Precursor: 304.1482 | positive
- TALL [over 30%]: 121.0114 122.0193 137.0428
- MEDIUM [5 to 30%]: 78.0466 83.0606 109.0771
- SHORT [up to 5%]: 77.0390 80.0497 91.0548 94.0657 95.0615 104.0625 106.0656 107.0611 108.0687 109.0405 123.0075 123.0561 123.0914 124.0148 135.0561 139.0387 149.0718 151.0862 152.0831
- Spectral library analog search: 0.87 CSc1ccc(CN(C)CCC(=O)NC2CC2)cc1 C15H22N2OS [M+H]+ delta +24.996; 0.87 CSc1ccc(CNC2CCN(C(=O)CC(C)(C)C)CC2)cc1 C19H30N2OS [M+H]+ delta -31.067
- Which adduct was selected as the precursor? [M+H]+
- What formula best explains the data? C16H21N3OS
- List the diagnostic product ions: 91.0548 = benzyl/tropylium, 77.0390 = phenyl
- Substructures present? amide; thioether; benzene ring; pyrazole
- Please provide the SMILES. CSc1ccc(CNC(=O)c2c(C)n[nH]c2C(C)C)cc1
- Instrument: Bruker timsTOF Pro 2
- CE: 60 eV
- Collision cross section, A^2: 182.4
